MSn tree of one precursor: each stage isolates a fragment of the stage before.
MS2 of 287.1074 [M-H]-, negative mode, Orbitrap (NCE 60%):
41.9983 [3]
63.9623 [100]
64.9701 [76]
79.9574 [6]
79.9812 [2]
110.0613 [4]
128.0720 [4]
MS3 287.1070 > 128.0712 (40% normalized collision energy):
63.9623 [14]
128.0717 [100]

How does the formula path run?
C12H19N2O4S- -(C6H9NO2S)-> C6H10NO2-
FORMULA: C12H20N2O4S
SMILES: C=CCN(CC=C)S(=O)(=O)N1CCC(C(=O)O)CC1
